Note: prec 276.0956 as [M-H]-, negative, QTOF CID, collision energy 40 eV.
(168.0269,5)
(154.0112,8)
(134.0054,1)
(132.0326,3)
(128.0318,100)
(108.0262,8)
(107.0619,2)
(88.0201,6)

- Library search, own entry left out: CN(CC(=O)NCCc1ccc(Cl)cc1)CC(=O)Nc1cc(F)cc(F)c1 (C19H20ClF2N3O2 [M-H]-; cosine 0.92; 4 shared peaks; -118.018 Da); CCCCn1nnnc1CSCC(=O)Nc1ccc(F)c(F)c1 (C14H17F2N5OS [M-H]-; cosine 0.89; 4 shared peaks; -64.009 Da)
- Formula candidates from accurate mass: C14H13F2N3O (+0.8 ppm), C8H15N5O6 (+2.3 ppm), C12H18F2NO2P (-5.2 ppm); 23 CHNOPSFCl formulas within 10 ppm
- Formula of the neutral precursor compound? C14H13F2N3O
- Peak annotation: 168.0269 C8H4F2NO-; 154.0112 C7H2F2NO-; 132.0326 C7H4N2O-; 128.0318 C6H4F2N-
- SMILES: CN(CC(=O)Nc1cc(F)cc(F)c1)c1ccccn1
- Assigned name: N-(3,5-difluorophenyl)-2-[methyl(pyridin-2-yl)amino]acetamide
